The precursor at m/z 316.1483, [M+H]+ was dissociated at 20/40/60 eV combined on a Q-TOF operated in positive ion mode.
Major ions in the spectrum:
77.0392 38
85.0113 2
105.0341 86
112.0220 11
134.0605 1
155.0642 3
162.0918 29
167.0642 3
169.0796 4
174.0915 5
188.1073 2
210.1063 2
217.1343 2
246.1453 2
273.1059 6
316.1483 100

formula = C17H21N3OS
smiles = O=C(c1ccccc1)N1CCCN(CCc2cscn2)CC1
name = 1-benzoyl-4-[2-(1,3-thiazol-4-yl)ethyl]-1,4-diazepane
